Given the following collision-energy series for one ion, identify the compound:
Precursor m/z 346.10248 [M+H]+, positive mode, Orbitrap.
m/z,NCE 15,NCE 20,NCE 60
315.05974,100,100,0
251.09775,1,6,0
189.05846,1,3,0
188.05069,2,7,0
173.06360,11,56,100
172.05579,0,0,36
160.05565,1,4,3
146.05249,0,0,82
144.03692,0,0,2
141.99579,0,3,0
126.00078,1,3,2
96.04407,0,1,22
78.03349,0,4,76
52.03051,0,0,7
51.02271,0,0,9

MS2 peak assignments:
315.05974 C16H12FN2O2S+, 172.05579 C11H7FN+, 78.03349 C5H4N+
Suggest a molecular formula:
C17H16FN3O2S
Compound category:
Organoheterocyclic compounds > Pyrroles > Substituted pyrroles
Annotation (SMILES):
CNCc1cc(-c2ccccc2F)n(S(=O)(=O)c2cccnc2)c1
Compound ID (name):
Vonoprazan
